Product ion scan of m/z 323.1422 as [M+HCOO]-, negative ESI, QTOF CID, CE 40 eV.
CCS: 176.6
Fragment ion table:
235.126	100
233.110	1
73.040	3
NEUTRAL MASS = 278.1431
PRECURSOR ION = C16H20FN2O4-
FRAGMENTS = 235.126 C13H16FN2O-
FORMULA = C15H19FN2O2
RDBE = 7
GROUPS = amide, benzene ring, aryl fluoride
SMILES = CC(=O)NCC(=O)NC1CCC(c2ccc(F)cc2)C1
